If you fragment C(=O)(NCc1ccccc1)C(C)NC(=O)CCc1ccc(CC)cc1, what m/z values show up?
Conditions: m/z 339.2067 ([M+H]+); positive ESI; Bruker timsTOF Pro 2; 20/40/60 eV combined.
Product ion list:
91.0544:100 C7H7+
105.0702:10 C8H9+
108.0812:30 C7H10N+
119.0860:35 C9H11+
133.1020:15 C10H13+
179.1188:10 C10H15N2O+
204.1392:38 C13H18NO+
232.1344:23 C14H18NO2+
CCS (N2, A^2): 184.5
